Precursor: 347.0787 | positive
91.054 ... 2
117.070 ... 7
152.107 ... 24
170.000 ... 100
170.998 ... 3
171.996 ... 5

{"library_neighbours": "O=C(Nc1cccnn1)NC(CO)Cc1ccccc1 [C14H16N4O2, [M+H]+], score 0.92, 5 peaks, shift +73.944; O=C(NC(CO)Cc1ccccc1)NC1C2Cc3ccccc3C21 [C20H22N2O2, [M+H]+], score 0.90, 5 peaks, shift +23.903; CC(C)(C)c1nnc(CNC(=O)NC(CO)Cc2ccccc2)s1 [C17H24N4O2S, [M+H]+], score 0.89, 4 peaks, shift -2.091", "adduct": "[M+H]+", "formula": "C13H13F3N4O2S", "fragments": "170.000 C3H3F3N3S+, 152.107 C9H14NO+, 117.070 C9H9+", "groups": "alcohol, urea, benzene ring, trifluoromethyl", "name": "1-[(2S)-1-hydroxy-3-phenylpropan-2-yl]-3-[5-(trifluoromethyl)-1,3,4-thiadiazol-2-yl]urea", "smiles": "O=C(Nc1nnc(C(F)(F)F)s1)NC(CO)Cc1ccccc1", "instrument": "Bruker timsTOF Pro 2", "collision_energy": "20 eV", "ccs": "173.1"}
